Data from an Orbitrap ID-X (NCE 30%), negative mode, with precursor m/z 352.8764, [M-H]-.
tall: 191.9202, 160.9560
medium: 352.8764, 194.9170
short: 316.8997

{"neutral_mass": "353.8843", "precursor_ion": "C12H5Cl4O2S-", "fragments": "316.8997 C12H4Cl3O2S-, 191.9202 C6H2Cl2OS-, 160.9560 C6H3Cl2O-", "neutral_losses": "ClH (hydrogen chloride) to 316.8997", "formula": "C12H6Cl4O2S", "rdbe": "8", "class": "Organosulfur compounds > Thioethers > Aryl thioethers", "groups": "phenol, benzene ring, aryl chloride", "smiles": "Oc1c(Cl)cc(Cl)cc1Sc1cc(Cl)cc(Cl)c1O", "name": "bithionol"}
